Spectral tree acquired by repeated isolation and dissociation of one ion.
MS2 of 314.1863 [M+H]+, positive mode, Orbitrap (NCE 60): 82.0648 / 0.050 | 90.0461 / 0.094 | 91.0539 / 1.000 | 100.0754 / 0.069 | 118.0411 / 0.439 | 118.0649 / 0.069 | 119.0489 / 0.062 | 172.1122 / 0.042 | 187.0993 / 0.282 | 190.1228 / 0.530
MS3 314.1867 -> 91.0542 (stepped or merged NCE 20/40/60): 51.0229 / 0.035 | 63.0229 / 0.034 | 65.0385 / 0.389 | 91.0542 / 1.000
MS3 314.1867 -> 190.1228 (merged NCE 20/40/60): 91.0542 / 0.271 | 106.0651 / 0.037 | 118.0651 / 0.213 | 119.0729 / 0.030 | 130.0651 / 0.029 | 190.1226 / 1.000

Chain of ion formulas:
C18H24N3O2+ -(C11H17N3O2)-> C7H7+
C18H24N3O2+ -(C6H8N2O)-> C12H16NO+
1. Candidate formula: C18H23N3O2
2. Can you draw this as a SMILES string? c1(Cn2nc(C)cc2C)ccc(C(=O)N2CCC(CO)C2)cc1
